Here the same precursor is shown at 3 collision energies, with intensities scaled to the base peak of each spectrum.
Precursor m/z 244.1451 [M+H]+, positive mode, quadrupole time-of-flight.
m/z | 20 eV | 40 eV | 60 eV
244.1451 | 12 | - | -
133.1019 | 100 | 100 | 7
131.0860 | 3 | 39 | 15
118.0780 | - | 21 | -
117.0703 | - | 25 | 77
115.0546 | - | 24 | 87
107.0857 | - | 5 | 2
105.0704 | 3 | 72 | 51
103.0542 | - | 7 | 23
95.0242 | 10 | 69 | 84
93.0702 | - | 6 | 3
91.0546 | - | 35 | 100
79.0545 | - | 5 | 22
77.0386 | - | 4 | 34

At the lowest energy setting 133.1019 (C10H13+) is the base peak; at the highest, 91.0546 (C7H7+) is.
Neutral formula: C14H17N3O. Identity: N-[2-(3,5-dimethylphenyl)ethyl]-1H-pyrazole-3-carboxamide. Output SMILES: Cc1cc(C)cc(CCNC(=O)c2cc[nH]n2)c1.
